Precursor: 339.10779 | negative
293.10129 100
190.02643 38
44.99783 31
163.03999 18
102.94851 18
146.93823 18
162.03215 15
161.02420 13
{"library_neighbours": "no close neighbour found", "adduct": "[M+HCOO]-", "formula": "C15H18O6", "precursor_ion": "C16H19O8-", "groups": "phenol, alcohol, methoxy, benzene ring", "name": "3-(2,4-dihydroxypentyl)-8-hydroxy-6-methoxyisochromen-1-one", "smiles": "COc1cc(O)c2c(=O)oc(CC(O)CC(C)O)cc2c1", "instrument": "Orbitrap ID-X", "collision_energy": "merged NCE 20/60"}
